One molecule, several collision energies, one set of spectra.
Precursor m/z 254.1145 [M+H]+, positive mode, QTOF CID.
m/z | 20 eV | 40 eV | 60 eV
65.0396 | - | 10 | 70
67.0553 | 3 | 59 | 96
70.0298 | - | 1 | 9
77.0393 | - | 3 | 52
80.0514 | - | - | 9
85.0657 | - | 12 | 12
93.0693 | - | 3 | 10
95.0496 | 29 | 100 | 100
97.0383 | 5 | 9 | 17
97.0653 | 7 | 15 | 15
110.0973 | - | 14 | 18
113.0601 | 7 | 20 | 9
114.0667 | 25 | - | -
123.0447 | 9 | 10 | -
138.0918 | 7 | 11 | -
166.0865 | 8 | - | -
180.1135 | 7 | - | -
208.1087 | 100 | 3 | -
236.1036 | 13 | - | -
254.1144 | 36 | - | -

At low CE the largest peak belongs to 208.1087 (C10H14N3O2+); by high CE, 95.0496 (C6H7O+) is largest.
Assign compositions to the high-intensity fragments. 236.1036 C11H14N3O3+, 208.1087 C10H14N3O2+, 138.0918 C8H12NO+, 123.0447 C7H7O2+, 114.0667 C4H8N3O+, 113.0601 C6H9O2+, 110.0973 C7H12N+, 97.0653 C6H9O+
Formula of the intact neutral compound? C11H15N3O4
SMILES: CC(NC(=O)C1(C(=O)O)CC1(C)C)c1ncon1
